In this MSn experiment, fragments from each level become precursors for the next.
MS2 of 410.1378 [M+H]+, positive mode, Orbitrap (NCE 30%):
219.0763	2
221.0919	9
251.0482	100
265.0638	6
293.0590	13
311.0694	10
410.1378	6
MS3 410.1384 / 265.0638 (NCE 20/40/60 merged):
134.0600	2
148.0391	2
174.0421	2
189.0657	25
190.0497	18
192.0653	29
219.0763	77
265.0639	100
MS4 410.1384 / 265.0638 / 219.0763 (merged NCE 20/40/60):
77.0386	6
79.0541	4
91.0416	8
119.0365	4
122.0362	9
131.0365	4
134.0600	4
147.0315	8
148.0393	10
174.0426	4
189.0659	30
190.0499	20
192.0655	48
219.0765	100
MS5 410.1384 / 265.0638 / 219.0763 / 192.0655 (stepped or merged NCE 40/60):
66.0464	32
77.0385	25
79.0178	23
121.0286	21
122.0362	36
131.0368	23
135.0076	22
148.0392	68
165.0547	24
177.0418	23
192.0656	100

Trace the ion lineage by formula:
C18H24N3O6S+, minus C6H11NO3 gives C12H13N2O3S+, minus CH2S gives C11H11N2O3+, minus CHN gives C10H10NO3+
{"formula": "C18H23N3O6S", "smiles": "COc1cc2[nH]c(CSCC(=O)NC(C(=O)O)C(C)C)nc(=O)c2cc1OC", "name": "rac-(2S)-2-[[2-[(6,7-dimethoxy-4-oxo-3H-quinazolin-2-yl)methylsulfanyl]acetyl]amino]-3-methyl-butanoic acid"}
